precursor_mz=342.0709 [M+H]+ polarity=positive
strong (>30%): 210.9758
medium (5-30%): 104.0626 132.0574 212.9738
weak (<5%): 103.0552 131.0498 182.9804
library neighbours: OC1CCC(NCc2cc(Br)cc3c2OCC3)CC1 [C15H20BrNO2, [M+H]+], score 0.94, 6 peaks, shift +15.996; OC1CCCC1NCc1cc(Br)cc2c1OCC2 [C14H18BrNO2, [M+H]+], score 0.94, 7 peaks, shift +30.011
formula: C15H20BrNO3
fragments: 210.9758 C9H8BrO+; 182.9804 C8H8Br+; 132.0574 C9H8O+; 131.0498 C9H7O+; 104.0626 C8H8+
smiles: COC1CC(CO)N(Cc2cc(Br)cc3c2OCC3)C1
name: [(2S,4S)-1-[(5-bromo-2,3-dihydro-1-benzofuran-7-yl)methyl]-4-methoxypyrrolidin-2-yl]methanol
instrument: Bruker timsTOF Pro 2
collision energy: 40 eV
ccs: 169.5
